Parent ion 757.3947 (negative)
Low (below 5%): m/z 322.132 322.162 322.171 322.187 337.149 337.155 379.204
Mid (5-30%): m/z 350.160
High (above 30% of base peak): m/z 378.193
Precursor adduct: [2M-H]-
Monoisotopic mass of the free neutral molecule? 379.2008
Candidate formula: C21H25N5O2
Which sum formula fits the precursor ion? C42H49N10O4-
Molecular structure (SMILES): CCn1nccc1C1CCN(C(=O)c2ccc3c(c2)[nH]c(=O)n3C2CC2)CC1
Instrument: Bruker timsTOF Pro 2
Collision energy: 60 eV
CCS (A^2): 285.1
